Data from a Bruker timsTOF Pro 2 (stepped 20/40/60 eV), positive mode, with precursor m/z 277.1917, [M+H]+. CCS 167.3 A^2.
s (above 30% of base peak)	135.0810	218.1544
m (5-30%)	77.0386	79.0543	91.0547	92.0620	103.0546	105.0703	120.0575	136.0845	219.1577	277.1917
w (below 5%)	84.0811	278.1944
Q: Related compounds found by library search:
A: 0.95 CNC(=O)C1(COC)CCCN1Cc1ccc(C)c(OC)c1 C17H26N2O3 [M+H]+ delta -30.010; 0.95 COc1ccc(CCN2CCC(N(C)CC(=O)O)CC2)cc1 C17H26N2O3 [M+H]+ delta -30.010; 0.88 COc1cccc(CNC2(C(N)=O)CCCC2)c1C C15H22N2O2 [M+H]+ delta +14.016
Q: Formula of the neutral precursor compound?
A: C16H24N2O2
Q: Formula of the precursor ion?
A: C16H25N2O2+
Q: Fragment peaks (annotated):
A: 218.1544 C14H20NO+; 135.0810 C9H11O+; 120.0575 C8H8O+; 105.0703 C8H9+; 103.0546 C8H7+; 91.0547 C7H7+; 79.0543 C6H7+; 77.0386 C6H5+
Q: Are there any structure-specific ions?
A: 91.0547 = benzyl/tropylium; 84.0811 = tetrahydropyridinium (piperidine type); 77.0386 = phenyl
Q: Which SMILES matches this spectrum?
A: COc1cc(CN2CCCCC2CC(N)=O)ccc1C
Q: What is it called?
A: 2-{1-[(3-methoxy-4-methylphenyl)methyl]piperidin-2-yl}acetamide
